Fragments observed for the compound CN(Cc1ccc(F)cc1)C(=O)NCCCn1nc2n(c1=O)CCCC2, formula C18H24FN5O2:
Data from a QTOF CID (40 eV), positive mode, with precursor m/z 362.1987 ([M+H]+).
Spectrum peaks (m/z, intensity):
109.0456/66%, 140.0861/8%, 152.0828/83%, 178.0989/5%, 180.1141/100%, 223.1199/55%
CCS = 189.1
